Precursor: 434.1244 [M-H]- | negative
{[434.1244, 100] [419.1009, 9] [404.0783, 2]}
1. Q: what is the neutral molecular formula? C24H21NO7
2. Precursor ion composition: C24H20NO7-
3. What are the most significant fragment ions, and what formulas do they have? 419.1009 C23H17NO7-
4. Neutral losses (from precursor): CH3 (a methyl radical) to 419.1009
5. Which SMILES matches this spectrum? COc1cc(-c2c(NC(=O)c3ccco3)oc3c(C)cccc3c2=O)cc(OC)c1OC
6. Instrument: Orbitrap ID-X
7. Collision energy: NCE 20
